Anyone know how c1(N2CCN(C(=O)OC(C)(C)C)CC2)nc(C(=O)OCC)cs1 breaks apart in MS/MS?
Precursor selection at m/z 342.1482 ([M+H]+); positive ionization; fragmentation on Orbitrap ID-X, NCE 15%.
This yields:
small peaks, below 5% at m/z 342.1474 [C15H24N3O4S+].
mid-size peaks, 5-30% at m/z 258.0541 [C9H12N3O4S+]; 242.0957 [C10H16N3O2S+].
big peaks, above 30% of base peak at m/z 286.0855 [C11H16N3O4S+].
